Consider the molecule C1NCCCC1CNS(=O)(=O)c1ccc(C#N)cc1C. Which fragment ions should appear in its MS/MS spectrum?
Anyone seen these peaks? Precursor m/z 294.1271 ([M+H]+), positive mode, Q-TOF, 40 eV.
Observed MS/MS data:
**dominant [above 30% of base peak]** 82.065 [C5H8N+],98.096 [C6H12N+],116.050 [C8H6N+],180.012 [C8H6NO2S+],294.127 [C14H20N3O2S+]
**intermediate [5-30%]** 97.089 [C6H11N+],111.092 [C6H11N2+],144.057
